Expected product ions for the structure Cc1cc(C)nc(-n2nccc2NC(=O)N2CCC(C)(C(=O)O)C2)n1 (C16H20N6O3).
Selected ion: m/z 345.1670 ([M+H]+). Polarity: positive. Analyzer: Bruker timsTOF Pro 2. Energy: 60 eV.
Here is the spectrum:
+++, > 30 %: 107.0609; 160.0875; 216.0886 | ++, 5–30 %: 67.0299; 80.0501; 82.0657; 84.0814; 123.0796; 133.0766; 145.0766; 146.0789; 173.0828
